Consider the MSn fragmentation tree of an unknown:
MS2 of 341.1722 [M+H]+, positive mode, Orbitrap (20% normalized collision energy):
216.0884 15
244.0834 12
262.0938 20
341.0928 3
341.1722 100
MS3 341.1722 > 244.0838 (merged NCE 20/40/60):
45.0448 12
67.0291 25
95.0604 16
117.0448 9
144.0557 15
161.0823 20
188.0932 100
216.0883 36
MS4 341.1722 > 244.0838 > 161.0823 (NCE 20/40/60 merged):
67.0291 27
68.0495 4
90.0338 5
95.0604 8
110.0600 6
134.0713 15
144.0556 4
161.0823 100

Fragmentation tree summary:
C17H21N6O2+ -(C6H11N)-> C11H10N5O2+
Formula: C17H20N6O2
Smiles: Cc1cc(Nc2cc(N)ncn2)c(=O)n2c1C(=O)NC21CCCCC1
Name: Tomivosertib
